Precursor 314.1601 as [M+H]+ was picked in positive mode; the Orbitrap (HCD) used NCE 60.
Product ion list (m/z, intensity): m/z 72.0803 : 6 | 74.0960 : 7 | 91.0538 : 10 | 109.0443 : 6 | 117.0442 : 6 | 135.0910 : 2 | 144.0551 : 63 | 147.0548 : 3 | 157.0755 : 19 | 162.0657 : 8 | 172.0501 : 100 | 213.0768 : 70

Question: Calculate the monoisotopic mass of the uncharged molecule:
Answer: 313.1539
Question: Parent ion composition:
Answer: C16H20N5O2+
Question: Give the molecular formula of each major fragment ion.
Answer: 213.0768 C11H9N4O+; 74.0960 C4H12N+; 72.0803 C4H10N+
Question: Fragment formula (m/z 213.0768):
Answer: C11H9N4O+
Question: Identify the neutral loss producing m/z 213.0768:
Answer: C5H11NO
Question: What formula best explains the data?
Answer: C16H19N5O2
Question: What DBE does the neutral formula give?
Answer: 10
Question: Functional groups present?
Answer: amide, benzene ring
Question: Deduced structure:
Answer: CCN(CC)C(=O)Cn1c(=O)c2nnc(C)n2c2ccccc21
